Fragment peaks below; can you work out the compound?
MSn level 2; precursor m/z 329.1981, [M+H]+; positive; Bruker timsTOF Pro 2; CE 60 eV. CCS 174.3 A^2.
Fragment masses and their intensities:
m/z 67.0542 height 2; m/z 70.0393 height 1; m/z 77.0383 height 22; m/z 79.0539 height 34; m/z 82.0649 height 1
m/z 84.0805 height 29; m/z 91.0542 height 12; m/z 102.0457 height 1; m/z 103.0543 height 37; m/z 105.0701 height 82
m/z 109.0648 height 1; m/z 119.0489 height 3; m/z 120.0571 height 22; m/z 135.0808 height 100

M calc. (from [M+H]+): 329.1981 - 1.0073 = 328.1908 Da
Elemental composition C18H24N4O2 (+2.7 ppm, RDBE 9), picked from 29 formulas within 10 ppm.
Given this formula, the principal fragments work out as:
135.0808 C9H11O+, loss of C9H14N4O
120.0571 C6H6N3+, loss of C12H19NO2
105.0701 C8H9+, loss of C10H16N4O2
103.0543 C8H7+, loss of C10H18N4O2
84.0805 C5H10N+, loss of C13H15N3O2; tetrahydropyridinium (piperidine type)
79.0539 C6H7+, loss of C12H18N4O2
77.0383 C6H5+, loss of C12H20N4O2; phenyl
Candidate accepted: COc1ccc(C(C)CC(=O)N2CCC(n3ccnn3)CC2)cc1, C18H24N4O2.
